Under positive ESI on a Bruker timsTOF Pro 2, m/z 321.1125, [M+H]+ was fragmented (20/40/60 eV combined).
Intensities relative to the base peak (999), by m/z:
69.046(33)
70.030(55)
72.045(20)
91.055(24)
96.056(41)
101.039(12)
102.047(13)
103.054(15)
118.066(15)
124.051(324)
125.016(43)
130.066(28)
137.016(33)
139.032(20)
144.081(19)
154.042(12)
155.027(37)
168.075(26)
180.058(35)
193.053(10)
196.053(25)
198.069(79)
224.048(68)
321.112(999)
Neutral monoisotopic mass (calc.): 320.1040. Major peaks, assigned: 224.048 C11H11ClNO2+, 198.069 C10H13ClNO+, 125.016 C7H6Cl+, 124.051 C5H6N3O+, 70.030 C3H4NO+. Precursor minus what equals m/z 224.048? C4H7N3. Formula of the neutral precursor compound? C15H17ClN4O2. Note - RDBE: 9. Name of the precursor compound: 5-[2-(2-chlorophenyl)morpholine-4-carbonyl]-1-methyl-1H-pyrazol-4-amine. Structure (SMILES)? n1(C)ncc(N)c1C(=O)N1CCOC(c2ccccc2Cl)C1.
